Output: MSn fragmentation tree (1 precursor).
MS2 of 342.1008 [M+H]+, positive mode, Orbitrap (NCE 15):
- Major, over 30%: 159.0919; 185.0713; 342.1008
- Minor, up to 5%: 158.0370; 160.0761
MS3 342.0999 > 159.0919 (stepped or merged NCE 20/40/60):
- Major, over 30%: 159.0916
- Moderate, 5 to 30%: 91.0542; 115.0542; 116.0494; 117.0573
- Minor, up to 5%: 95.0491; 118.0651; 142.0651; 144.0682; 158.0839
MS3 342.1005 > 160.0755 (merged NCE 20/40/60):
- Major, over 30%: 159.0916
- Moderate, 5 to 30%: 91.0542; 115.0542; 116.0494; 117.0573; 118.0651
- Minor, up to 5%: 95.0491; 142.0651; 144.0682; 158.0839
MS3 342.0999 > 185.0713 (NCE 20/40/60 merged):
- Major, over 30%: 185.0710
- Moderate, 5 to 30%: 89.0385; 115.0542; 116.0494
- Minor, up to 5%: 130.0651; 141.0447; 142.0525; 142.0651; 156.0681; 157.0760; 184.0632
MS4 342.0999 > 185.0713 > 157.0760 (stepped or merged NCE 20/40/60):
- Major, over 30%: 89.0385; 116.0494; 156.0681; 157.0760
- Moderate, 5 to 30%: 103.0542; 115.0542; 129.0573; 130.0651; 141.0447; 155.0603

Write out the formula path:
C18H17ClN3O2+ -(C8H6ClNO2)-> C10H11N2+
C18H17ClN3O2+ -(C7H8ClNO)-> C11H9N2O+ -(CO)-> C10H9N2+
1. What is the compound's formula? C18H16ClN3O2
2. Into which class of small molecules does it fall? Organoheterocyclic compounds > Quinolines and derivatives
3. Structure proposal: COc1ccc(Cl)cc1NC(=O)Nc1cc(C)nc2ccccc12
